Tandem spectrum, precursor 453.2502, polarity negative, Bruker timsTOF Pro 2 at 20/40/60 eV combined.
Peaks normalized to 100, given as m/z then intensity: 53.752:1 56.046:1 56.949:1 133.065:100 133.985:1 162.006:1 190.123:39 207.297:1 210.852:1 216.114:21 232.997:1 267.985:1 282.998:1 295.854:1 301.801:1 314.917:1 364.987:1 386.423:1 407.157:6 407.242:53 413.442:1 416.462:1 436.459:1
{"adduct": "[M+HCOO]-", "formula": "C24H32N4O2", "rdbe": "11", "smiles": "Cc1cc(CNC(=O)N2CCOC(CCc3ccccc3)C2)cc(N2CCCC2)n1"}
